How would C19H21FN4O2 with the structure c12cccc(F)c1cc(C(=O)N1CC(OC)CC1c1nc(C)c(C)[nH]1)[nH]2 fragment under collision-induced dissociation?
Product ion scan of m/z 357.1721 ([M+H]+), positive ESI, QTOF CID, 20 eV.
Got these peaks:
123.0925 3
147.0926 72
162.0360 3
196.1456 8
235.0882 3
261.1044 6
325.1468 24
357.1731 100
Collision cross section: 191.0
